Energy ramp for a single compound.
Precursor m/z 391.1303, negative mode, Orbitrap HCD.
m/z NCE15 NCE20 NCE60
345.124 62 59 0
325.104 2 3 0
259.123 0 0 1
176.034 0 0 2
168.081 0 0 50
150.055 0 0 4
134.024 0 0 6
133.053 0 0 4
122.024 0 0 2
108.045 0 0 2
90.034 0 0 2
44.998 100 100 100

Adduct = [M+HCOO]-
Fragments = 345.124 C21H17N2O3-; 168.081 C12H10N-; 44.998 CHO2-
Formula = C21H18N2O3
Smiles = CC(=O)Nc1cccc(OC(=O)N(c2ccccc2)c2ccccc2)c1
